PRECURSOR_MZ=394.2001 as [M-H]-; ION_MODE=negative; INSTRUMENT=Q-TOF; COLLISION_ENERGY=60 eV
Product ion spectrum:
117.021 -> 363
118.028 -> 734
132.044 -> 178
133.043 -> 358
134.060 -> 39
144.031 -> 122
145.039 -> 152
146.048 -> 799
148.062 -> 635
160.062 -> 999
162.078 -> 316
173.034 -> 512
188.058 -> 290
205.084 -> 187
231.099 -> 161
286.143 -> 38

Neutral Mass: 395.2070
Precursor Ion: C20H24N7O2-
Fragments: 160.062 C7H6N5-; 146.048 C6H4N5-; 118.028 C7H4NO-
Formula: C20H25N7O2
Rdbe: 12
Groups: amide; methoxy; aniline nitrogen; benzene ring; piperidine; imidazole; pyrimidine
Smiles: COc1ccccc1N1CCC(NC(=O)CN(C)c2ncnc3nc[nH]c23)CC1
